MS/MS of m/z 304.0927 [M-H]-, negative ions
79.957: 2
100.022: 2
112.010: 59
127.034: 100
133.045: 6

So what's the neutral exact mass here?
305.0998
Formula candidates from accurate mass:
C15H16FN3OS (+0.5 ppm), C17H17ClFNO (+5.6 ppm), C12H20NO6P (-9.3 ppm); 46 CHNOPSFCl formulas within 10 ppm
Neutral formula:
C15H16FN3OS
Formula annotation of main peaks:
127.034 C5H7N2S-, 112.010 C4H4N2S-
Any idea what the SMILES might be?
Cc1nc(NC(=O)NC2CCc3cc(F)ccc32)sc1C
Identify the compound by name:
3-(4,5-dimethyl-1,3-thiazol-2-yl)-1-(5-fluoro-2,3-dihydro-1H-inden-1-yl)urea
Which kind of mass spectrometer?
Bruker timsTOF Pro 2
Which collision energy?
40 eV
CCS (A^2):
200.1
